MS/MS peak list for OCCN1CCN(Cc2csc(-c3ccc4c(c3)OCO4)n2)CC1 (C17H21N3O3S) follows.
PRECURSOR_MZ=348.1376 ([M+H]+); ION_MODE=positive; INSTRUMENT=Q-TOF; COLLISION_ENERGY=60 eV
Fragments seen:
mz;rel_int;Ion
218.0275;18;C11H8NO2S+
188.0175;4;C10H6NOS+
174.0554;3;
160.0219;5;C9H6NS+
148.0398;100;
133.0111;8;
121.0290;4;C7H5O2+
118.0295;4;
100.0760;2;C5H10NO+
84.0686;3;C4H8N2+
70.9956;12;
